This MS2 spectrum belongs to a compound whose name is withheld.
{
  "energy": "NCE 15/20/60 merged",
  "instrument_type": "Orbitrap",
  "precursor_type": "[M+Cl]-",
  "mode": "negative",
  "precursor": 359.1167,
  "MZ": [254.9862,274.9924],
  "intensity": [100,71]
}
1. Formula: C19H20N2O3
2. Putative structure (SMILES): COc1cc(CC(=O)Nc2cccc3c2CCNC3=O)ccc1C
